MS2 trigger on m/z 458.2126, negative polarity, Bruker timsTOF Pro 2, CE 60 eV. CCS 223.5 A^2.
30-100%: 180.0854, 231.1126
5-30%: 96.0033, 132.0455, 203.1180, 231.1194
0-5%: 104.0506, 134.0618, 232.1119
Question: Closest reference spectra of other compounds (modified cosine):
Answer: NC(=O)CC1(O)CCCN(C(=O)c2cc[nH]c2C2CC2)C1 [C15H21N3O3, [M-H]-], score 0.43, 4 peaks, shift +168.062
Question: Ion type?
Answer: [M+HCOO]-
Question: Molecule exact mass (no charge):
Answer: 413.2137
Question: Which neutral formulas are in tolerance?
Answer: C23H31N3O2S (+1.7 ppm), C20H29F2N3O4 (+4.3 ppm), C15H27F4N7O2 (-4.5 ppm), C20H33Cl2N5 (+7.5 ppm), C15H32FN5O5S (+8.7 ppm); 81 CHNOPSFCl formulas within 10 ppm
Question: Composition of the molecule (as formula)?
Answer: C23H31N3O2S
Question: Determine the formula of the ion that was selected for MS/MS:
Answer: C24H32N3O4S-
Question: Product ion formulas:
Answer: 231.1126 C13H15N2O2-; 203.1180 C12H15N2O-; 180.0854 C10H14NS-; 132.0455 C8H6NO-; 104.0506 C7H6N-; 96.0033 C5H4S-
Question: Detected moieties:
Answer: amide; tertiary amine; benzene ring; piperidine; thiophene
Question: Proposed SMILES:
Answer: CCC(C)NC(=O)c1cccc(CNC(=O)c2ccc(CN3CCCCC3)s2)c1
